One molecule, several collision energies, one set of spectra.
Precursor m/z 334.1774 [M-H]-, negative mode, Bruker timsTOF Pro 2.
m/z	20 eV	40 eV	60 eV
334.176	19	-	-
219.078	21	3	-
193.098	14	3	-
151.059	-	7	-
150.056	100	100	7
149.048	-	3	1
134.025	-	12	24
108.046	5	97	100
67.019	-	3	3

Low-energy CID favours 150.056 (C8H8NO2-), whereas high-energy CID favours 108.046 (C6H6NO-).
formula: C17H25N3O4
smiles: CC(=O)Nc1cccc(OCCNC(=O)NC2CCC(O)CC2)c1
